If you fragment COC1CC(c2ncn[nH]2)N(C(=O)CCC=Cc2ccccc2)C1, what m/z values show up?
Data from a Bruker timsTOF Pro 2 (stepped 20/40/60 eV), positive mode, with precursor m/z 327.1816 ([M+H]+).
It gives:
'68.050','8' C4H6N+|'70.041','14' C2H4N3+|'78.035','2' C5H4N+|'91.055','5' C7H7+|'96.056','3' C4H6N3+|'100.076','12' C5H10NO+|'115.055','9' C9H7+|'117.070','21' C9H9+|'120.056','16' C6H6N3+|'137.083','13' C6H9N4+|'169.109','100' C7H13N4O+|'327.182','35' C18H23N4O2+
CCS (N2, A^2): 171.7
